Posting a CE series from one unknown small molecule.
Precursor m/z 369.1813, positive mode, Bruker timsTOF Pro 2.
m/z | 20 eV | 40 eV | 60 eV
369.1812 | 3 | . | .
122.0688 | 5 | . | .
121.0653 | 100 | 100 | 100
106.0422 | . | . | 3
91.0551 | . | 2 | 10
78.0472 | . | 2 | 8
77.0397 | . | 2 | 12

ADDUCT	[M+H]+
FRAGMENTS	121.0653 C8H9O+, 91.0551 C7H7+, 77.0397 C6H5+
FORMULA	C21H24N2O4
SMILES	COc1ccc(CN2CCCN(C(=O)c3cccc(C(=O)O)c3)CC2)cc1
